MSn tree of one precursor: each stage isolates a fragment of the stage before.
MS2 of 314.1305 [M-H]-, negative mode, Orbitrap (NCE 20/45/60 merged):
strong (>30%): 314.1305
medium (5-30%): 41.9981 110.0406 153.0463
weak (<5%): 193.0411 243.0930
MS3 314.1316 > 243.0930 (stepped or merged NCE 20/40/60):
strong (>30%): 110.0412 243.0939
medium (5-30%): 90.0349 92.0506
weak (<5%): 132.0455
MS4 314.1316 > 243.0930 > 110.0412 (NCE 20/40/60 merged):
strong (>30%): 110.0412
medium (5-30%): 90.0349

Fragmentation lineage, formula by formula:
C17H17FN3O2- -(FH6NO2)-> C17H11N2-
Formula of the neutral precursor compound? C17H18FN3O2
What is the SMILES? CCN(CC(=O)Nc1ccc(F)c(C(N)=O)c1)c1ccccc1
